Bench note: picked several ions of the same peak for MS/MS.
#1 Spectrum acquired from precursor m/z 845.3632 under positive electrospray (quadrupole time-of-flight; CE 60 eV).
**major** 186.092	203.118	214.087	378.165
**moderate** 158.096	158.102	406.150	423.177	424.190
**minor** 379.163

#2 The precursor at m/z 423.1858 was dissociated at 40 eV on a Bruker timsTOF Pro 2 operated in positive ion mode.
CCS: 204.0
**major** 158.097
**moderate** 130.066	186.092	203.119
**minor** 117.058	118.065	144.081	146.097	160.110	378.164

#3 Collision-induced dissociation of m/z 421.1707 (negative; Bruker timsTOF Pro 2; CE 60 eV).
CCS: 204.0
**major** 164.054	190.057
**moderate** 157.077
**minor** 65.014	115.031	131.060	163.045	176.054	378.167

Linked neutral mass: 422.1780 from 845.3632 as [2M+H]+, 422.1785 from 423.1858 as [M+H]+, 422.1780 from 421.1707 as [M-H]-
{"formula": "C23H26N4O2S", "fragments": "from the [2M+H]+ precursor, 378.165 C22H24N3OS+, 203.118 C12H15N2O+, 186.092 C12H12NO+, 158.096 C11H12N+", "smiles": "CC1CC(C(N)=O)c2ccccc2N1CC(=O)Nc1sc2c(c1C#N)CCCCC2"}
